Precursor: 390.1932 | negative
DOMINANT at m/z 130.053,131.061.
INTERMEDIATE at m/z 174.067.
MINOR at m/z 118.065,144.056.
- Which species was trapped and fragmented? [M-H]-
- Which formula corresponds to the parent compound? C22H25N5O2
- Precursor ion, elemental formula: C22H24N5O2-
- Identify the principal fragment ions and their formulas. 174.067 C9H8N3O-, 131.061 C8H7N2-, 130.053 C8H6N2-
- Index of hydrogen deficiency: 13
- Give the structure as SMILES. C(=O)(Cc1ccc2cn[nH]c2c1)NCCC(=O)N1CCN(c2ccccc2)CC1
- Instrument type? Bruker timsTOF Pro 2
- CE: 60 eV
- CCS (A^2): 192.6
